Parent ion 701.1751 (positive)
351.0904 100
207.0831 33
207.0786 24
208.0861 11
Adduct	[2M+H]+
Formula	C18H14N4O2S
Instrument	Bruker timsTOF Pro 2
Collision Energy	20 eV
Ccs	247.7
